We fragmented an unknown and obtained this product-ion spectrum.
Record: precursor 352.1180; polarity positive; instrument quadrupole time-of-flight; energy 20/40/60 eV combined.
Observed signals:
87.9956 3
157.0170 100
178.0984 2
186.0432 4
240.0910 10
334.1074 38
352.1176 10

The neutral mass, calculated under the [M+H]+ assumption, is 352.1180 - 1.0073 = 351.1107 Da.
Accurate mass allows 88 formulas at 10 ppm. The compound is C15H18ClN5O3 (+2.6 ppm, 9 rings plus double bonds).
What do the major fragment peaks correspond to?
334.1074 C15H17ClN5O2+, loss of water (H2O)
240.0910 C11H15ClN3O+, loss of C4H4N2O2
186.0432 C7H9ClN3O+, loss of C8H10N2O2
157.0170 C6H6ClN2O+, loss of C9H13N3O2
Fragment-to-structure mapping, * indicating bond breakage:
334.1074 *C(=O)c1cnn(C2CCN(C(=O)c3nn(C)c(C)c3Cl)CC2)c1
240.0910 *C1CCN(C(=O)c2nn(C)c(C)c2Cl)CC1
157.0170 *C(=O)c1nn(C)c(C)c1Cl
Verdict: Cc1c(Cl)c(C(=O)N2CCC(n3cc(C(=O)O)cn3)CC2)nn1C (formula C15H18ClN5O3).
